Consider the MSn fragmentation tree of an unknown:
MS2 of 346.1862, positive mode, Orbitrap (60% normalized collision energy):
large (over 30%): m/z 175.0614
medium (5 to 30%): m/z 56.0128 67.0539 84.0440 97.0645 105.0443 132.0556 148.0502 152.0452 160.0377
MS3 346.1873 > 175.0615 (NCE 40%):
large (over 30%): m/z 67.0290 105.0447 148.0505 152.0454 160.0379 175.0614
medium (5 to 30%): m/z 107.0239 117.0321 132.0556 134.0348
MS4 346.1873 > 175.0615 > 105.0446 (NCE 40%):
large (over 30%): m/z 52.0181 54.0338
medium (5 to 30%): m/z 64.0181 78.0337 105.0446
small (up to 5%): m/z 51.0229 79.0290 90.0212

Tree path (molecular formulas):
C17H24N5O3+ -(C9H17NO2)-> C8H7N4O+ -(C2H2N2O)-> C6H5N2+
Question: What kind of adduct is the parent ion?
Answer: [M+H]+
Question: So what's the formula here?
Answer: C17H23N5O3
Question: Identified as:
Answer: 2-methyl-N-{2-methylpyrazolo[1,5-a]pyrimidin-7-yl}-1,9-dioxa-4-azaspiro[5.5]undecane-4-carboxamide
Question: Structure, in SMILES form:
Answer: Cc1cc2nccc(NC(=O)N3CC(C)OC4(CCOCC4)C3)n2n1
